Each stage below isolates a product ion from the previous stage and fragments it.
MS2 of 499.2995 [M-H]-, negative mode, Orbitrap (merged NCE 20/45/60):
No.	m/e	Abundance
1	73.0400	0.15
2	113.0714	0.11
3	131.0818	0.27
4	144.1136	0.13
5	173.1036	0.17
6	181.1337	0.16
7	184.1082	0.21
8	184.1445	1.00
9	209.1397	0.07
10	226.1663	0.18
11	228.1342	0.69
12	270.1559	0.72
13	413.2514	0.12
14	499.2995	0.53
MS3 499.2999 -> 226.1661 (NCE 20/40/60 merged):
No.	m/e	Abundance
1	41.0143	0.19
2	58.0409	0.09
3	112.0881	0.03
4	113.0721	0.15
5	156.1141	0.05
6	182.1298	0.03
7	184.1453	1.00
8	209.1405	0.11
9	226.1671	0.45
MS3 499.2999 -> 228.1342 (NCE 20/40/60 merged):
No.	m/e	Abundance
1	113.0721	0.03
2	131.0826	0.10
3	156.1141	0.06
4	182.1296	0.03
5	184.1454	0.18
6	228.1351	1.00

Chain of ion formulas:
C21H39N8O6- -(C11H19N3O5)-> C10H20N5O-
C21H39N8O6- -(C11H21N5O3)-> C10H18N3O3-
{"formula": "C21H40N8O6", "class": "Organic Polymers > Polypeptides", "smiles": "CC(O)C(N)C(=O)NC(CCCCN)C(=O)N1CCCC1C(=O)NC(CCCN=C(N)N)C(=O)O", "name": "Tuftsin"}
